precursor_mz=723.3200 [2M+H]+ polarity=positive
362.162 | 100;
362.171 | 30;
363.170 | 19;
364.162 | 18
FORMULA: C17H23N5O2S
INSTRUMENT: Bruker timsTOF Pro 2
COLLISION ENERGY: 20 eV
CCS: 280.0
